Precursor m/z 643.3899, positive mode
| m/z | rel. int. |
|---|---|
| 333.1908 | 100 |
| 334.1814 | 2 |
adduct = [2M+Na]+
formula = C15H26N4O3
instrument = Bruker timsTOF Pro 2
collision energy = 20 eV
ccs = 235.3
